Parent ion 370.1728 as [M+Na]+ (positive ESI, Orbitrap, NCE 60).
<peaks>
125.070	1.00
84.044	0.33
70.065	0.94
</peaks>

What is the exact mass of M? 347.1845
Candidate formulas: C14H29F3NO3P (-0.4 ppm), C19H26FN3S (+1.2 ppm), C16H27F2N3OS (-2.0 ppm), C9H24F3N9S (+2.4 ppm), C18H25N3O4 (-2.7 ppm); 17 CHNOPSFCl formulas within 5 ppm
Deduce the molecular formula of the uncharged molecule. C18H25N3O4
Major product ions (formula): 125.070 C6H9N2O+, 84.044 C4H6NO+, 70.065 C4H8N+
Does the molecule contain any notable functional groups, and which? amide, urea, benzene ring, piperidine
Annotated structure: C(=O)(N(C)C)N1CCC(CNC(=O)c2cccc3c2OCCO3)CC1
